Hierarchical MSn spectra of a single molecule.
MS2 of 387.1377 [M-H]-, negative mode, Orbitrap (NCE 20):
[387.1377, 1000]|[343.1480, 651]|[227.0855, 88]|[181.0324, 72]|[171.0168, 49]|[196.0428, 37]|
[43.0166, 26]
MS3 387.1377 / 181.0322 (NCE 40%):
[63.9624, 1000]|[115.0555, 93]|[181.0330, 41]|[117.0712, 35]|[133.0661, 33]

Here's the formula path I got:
C20H23N2O4S-, minus C11H14N2O2 gives C9H9O2S-
Q: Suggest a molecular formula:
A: C20H24N2O4S
Q: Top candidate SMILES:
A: CN(C)C(CNS(=O)(=O)c1cc(C(=O)O)cc2c1CCC2)c1ccccc1
